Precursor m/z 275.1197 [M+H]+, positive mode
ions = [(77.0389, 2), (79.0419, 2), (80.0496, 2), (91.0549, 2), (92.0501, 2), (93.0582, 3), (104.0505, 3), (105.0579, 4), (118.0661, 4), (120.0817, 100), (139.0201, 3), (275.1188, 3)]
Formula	C15H15FN2O2
Smiles	CC(CNC(=O)c1cc(F)ccc1O)c1ccncc1
Name	5-fluoro-2-hydroxy-N-[2-(pyridin-4-yl)propyl]benzamide
Instrument	Bruker timsTOF Pro 2
Collision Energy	20/40/60 eV combined
Ccs	163.4
